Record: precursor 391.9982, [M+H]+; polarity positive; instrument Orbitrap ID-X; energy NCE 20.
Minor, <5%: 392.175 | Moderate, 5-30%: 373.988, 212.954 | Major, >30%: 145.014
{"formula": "C14H18BrNO3S2", "fragments": "373.988 C14H17BrNO2S2+, 212.954 C8H6BrO2+, 145.014 C6H9S2+", "rdbe": "6", "smiles": "COc1ccc(Br)c(C(=O)NCC2(O)CSCCSC2)c1"}
